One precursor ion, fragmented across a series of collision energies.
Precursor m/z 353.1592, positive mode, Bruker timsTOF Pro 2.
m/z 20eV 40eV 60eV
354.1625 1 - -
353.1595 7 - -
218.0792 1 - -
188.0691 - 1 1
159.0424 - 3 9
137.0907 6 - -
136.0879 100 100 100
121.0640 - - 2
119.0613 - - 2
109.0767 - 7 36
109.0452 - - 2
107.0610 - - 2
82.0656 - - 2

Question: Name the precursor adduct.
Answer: [M+H]+
Question: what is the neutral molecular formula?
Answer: C17H19F3N4O
Question: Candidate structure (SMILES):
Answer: CN(Cc1cccc(C(F)(F)F)c1)C(=O)C1NCCc2c1cnn2C
